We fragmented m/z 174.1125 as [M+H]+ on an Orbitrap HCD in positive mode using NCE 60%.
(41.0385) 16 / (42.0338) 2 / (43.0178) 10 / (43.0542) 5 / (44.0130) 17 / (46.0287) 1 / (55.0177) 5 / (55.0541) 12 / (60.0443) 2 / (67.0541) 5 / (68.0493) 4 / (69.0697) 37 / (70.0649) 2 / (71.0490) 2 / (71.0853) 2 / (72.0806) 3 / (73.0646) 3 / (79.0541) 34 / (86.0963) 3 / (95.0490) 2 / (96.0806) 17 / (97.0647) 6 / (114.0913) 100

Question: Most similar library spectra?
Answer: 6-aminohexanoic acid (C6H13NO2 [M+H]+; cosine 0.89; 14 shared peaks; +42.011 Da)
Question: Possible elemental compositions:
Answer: C8H15NO3 (+0.2 ppm)
Question: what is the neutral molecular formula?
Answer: C8H15NO3
Question: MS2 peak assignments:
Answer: 114.0913 C6H12NO+; 96.0806 C6H10N+; 79.0541 C6H7+; 69.0697 C5H9+; 55.0541 C4H7+; 44.0130 CH2NO+; 43.0178 C2H3O+; 41.0385 C3H5+
Question: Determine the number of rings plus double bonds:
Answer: 2
Question: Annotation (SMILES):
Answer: CC(=O)NCCCCCC(=O)O
Question: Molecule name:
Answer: 6-Acetamidohexanoic acid
